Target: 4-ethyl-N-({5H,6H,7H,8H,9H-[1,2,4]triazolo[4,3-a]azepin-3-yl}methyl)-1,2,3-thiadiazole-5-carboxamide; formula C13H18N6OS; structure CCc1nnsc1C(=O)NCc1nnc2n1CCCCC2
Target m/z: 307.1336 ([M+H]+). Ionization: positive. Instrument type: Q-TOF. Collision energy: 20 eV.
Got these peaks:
279.1281 (100), 151.1111 (58), 209.0864 (21), 150.1029 (17, C8H12N3+), 167.1302 (15, C8H15N4+), 281.1271 (8), 193.1089 (7, C9H13N4O+), 165.1141 (7, C8H13N4+), 138.1036 (6, C7H12N3+), 246.1472 (6), 136.0872 (5, C7H10N3+), 307.1338 (4, C13H19N6OS+), 219.1613 (4), 245.1398 (4), 261.1169 (3)
CCS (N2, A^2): 175.2
